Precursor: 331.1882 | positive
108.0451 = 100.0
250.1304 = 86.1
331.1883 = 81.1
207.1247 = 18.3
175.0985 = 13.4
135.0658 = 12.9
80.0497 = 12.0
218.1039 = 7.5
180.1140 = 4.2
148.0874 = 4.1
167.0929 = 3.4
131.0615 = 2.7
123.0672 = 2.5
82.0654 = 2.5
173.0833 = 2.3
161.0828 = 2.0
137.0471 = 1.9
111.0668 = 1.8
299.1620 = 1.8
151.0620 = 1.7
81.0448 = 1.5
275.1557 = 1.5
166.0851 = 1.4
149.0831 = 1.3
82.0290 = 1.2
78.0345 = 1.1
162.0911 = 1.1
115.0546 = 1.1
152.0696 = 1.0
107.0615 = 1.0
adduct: [M+H]+
neutral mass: 330.1804
formula: C16H22N6O2
smiles: COC1CC(CNC(=O)c2cccn2C)N(c2cc(N)ncn2)C1
instrument: Bruker timsTOF Pro 2
collision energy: stepped 20/40/60 eV
ccs: 180.8
